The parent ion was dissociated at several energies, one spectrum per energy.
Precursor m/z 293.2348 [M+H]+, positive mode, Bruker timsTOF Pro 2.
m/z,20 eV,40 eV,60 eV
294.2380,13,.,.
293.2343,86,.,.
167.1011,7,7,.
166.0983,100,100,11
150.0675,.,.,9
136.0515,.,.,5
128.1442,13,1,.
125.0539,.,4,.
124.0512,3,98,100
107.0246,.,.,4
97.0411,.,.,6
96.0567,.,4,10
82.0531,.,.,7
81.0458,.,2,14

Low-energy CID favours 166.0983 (C8H12N3O+), whereas high-energy CID favours 124.0512 (C5H6N3O+).
fragments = 166.0983 C8H12N3O+; 128.1442 C8H18N+; 124.0512 C5H6N3O+; 96.0567 C4H6N3+; 81.0458 C4H5N2+
formula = C16H28N4O
smiles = c1(NC(=O)N(C)CC2CCCCC2)cn(C)nc1C(C)C
